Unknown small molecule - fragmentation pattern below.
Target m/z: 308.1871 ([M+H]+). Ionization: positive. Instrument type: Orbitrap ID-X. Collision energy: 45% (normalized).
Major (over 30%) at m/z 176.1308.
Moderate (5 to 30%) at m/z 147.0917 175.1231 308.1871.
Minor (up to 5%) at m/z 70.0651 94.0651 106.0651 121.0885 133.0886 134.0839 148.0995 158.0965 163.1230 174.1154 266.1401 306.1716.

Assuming [M+H]+, subtracting the adduct gives 308.1871 - 1.0073 = 307.1798 Da for the neutral.
Got 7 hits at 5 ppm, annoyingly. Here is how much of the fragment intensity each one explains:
C18H21N5 +0.4 ppm, 100%
C10H22F5N5 +0.9 ppm, 5%
C15H22FN5O -3.3 ppm, 96%
C17H25NO4 +4.8 ppm, 5%
Fragment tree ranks C18H21N5 first (+0.4 ppm, RDBE 11).
Main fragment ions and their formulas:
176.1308 C11H16N2+, loss of C7H6N3
175.1231 C11H15N2+, loss of C7H7N3
174.1154 C11H14N2+, loss of C7H8N3
163.1230 C10H15N2+, loss of C8H7N3
148.0995 C9H12N2+, loss of C9H10N3
147.0917 C9H11N2+, loss of C9H11N3
Product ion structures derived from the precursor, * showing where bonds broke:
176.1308 *Cc1cc(C)nc(N2CCCC2)c1
175.1231 *Cc1cc(C)nc(N2CCCC2)c1
174.1154 *Cc1cc(C)nc(N2CCCC2)c1
163.1230 *c1cc(C)nc(N2CCCC2)c1
With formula C18H21N5, the structure that explains the spectrum is Cc1cc(CNc2ccc(C)c(C#N)n2)cc(N2CCCC2)n1.
